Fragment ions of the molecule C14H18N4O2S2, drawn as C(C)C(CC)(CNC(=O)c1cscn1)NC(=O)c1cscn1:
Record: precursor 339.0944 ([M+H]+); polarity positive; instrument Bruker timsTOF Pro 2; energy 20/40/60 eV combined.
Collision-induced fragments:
BIG PEAKS: 111.985	129.012	211.091
MID-SIZE PEAKS: 83.990	339.095
SMALL PEAKS: 83.086	113.981	141.012	213.088	321.085
CCS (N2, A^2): 176.7
